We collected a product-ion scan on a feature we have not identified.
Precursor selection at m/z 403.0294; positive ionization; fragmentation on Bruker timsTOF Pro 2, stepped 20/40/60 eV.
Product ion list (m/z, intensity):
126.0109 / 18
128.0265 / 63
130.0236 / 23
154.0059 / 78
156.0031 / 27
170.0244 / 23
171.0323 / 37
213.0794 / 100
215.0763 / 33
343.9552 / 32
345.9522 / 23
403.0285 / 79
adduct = [M+H]+
formula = C16H16Cl2N2O4S
smiles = CC(C)NC(=O)c1ccc(Cl)c(NS(=O)(=O)c2cccc(Cl)c2O)c1
